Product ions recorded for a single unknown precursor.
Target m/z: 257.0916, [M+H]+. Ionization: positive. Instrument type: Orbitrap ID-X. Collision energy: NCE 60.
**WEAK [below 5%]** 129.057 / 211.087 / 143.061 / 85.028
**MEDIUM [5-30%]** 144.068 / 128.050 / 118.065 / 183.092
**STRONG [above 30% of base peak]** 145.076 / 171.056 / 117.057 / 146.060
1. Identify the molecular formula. C14H12N2O3
2. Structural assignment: O=C(O)C1CC1C(=O)Nc1ccc2ncccc2c1
